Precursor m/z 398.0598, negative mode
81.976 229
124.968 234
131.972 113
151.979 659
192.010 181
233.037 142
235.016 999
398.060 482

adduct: [M-H]-
candidate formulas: C17H13F4N3O2S (+1.5 ppm), C19H14FN3O4S (-4.6 ppm), C9H18ClF4N7S2 (-4.8 ppm), C12H16F2N3O8P (+6.9 ppm); 204 CHNOPSFCl formulas within 10 ppm
formula: C17H13F4N3O2S
precursor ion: C17H12F4N3O2S-
fragments: 235.016 C8H6F3N2OS-; 192.010 C7H5F3NS-; 151.979 C4HF3NS-; 131.972 C4F2NS-; 81.976 C3NS-
groups: amide, benzene ring, thiazole, trifluoromethyl, aryl fluoride
smiles: CCC(NC(=O)c1cc(-c2ccccc2F)no1)c1nc(C(F)(F)F)cs1
instrument: Bruker timsTOF Pro 2
collision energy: stepped 20/40/60 eV
ccs: 192.6
